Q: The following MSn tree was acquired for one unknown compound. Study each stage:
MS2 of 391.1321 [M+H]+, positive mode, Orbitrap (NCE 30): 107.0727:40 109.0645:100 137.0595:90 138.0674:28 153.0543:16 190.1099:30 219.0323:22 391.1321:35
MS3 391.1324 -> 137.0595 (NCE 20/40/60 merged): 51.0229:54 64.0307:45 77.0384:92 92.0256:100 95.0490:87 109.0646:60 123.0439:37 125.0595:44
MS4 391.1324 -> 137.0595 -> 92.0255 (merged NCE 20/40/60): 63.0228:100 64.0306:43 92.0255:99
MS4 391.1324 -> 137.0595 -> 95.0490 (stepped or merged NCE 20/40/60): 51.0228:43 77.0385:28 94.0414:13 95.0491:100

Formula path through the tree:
C19H23N2O5S+ -(C11H14N2O3S)-> C8H9O2+ -(C2H5O)-> C6H4O+
C19H23N2O5S+ -(C11H14N2O3S)-> C8H9O2+ -(C2H2O)-> C6H7O+
formula: C19H22N2O5S
smiles: COc1ccc(OC)c(S(=O)(=O)NCC2CC(=O)N(c3ccccc3)C2)c1
